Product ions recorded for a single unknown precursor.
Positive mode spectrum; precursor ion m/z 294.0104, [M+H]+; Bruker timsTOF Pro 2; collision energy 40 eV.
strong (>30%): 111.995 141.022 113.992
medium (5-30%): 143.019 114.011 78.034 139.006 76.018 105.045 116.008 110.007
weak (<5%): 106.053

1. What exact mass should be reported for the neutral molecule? 293.0026
2. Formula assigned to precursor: C12H9ClN3O2S+
3. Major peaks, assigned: 114.011 C5H5ClN+, 111.995 C5H3ClN+, 78.034 C5H4N+, 76.018 C5H2N+
4. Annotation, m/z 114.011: C5H5ClN+
5. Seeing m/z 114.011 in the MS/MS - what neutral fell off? C7H4N2O2S
6. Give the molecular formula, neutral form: C12H8ClN3O2S
7. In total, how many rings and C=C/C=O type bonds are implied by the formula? 10
8. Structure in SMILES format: O=c1oc(-c2cccs2)nn1Cc1ccc(Cl)cn1
